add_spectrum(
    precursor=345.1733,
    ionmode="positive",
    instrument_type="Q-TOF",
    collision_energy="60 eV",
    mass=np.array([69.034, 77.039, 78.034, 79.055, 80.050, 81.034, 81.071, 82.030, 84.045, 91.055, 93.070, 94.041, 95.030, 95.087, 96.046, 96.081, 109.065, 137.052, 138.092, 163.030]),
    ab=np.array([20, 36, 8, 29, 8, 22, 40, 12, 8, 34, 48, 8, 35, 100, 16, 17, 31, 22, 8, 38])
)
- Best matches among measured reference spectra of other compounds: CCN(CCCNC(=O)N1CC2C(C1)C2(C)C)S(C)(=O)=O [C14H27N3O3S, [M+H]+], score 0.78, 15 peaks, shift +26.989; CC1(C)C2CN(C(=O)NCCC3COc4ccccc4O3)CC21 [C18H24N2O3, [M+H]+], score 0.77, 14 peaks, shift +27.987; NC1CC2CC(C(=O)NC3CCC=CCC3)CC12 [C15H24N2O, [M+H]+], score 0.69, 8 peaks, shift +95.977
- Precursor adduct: [M+H]+
- Candidate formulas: C11H21FN10S (+1.4 ppm), C17H26ClFN2O2 (-1.9 ppm), C18H21FN4O2 (+3.4 ppm), C14H26F2O7 (+4.0 ppm); 52 CHNOPSFCl formulas within 10 ppm
- Proposed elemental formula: C18H21FN4O2
- Main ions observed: 163.030 C8H4FN2O+; 137.052 C7H6FN2+; 96.081 C6H10N+; 95.087 C7H11+; 95.030 C6H4F+; 93.070 C7H9+; 81.071 C6H9+; 81.034 C5H5O+
- SMILES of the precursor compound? CC(NC(=O)N1CC2C(C1)C2(C)C)c1nc(-c2cccc(F)c2)no1
